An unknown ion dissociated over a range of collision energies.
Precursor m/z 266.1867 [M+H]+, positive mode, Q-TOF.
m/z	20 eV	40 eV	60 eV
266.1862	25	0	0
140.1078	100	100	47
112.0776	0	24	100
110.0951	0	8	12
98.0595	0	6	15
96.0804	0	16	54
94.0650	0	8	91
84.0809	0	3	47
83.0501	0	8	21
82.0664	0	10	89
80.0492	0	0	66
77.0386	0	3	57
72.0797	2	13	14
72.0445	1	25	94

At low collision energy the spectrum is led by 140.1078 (C8H14NO+); at high energy, 112.0776 (C6H10NO+) takes over.
Assigned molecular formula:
C14H23N3O2
Structure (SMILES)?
CC(C)(C)c1nc(CN2CCOCC3(CC3)C2)no1
